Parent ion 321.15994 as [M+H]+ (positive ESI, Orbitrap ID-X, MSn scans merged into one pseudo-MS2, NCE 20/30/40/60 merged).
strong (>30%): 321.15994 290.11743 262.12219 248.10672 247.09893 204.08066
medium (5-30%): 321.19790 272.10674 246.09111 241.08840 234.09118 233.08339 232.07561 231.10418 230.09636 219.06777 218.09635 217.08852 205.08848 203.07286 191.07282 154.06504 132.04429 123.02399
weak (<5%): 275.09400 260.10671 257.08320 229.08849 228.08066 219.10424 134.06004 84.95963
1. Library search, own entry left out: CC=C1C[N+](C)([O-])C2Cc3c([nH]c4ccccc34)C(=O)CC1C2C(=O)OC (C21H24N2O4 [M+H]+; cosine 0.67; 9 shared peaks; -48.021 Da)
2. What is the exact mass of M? 320.1525
3. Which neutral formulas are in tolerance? C13H25F4O2P (-0.5 ppm), C20H20N2O2 (+0.6 ppm), C12H21F5N2O2 (+1.1 ppm), C8H23F2N6O3P (-3.3 ppm), C18H25O3P (-4.6 ppm); 18 CHNOPSFCl formulas within 5 ppm
4. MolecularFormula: C20H20N2O2
5. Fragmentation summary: 290.11743 C19H16NO2+; 262.12219 C18H16NO+; 248.10672 C17H14NO+; 247.09893 C17H13NO+; 204.08066 C15H10N+
6. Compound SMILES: COc1cccc(-c2[nH]c3ccccc3c2C2CCC(=O)N2C)c1
